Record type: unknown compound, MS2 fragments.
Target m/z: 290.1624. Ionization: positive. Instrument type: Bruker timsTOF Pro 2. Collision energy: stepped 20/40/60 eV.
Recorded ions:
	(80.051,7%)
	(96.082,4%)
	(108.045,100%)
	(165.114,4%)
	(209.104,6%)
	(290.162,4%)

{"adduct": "[M+H]+", "formula": "C14H19N5O2", "smiles": "Cn1cccc1C(=O)N1CCCC(O)(Cn2ccnn2)C1", "name": "1-(1-methyl-1H-pyrrole-2-carbonyl)-3-[(1H-1,2,3-triazol-1-yl)methyl]piperidin-3-ol"}
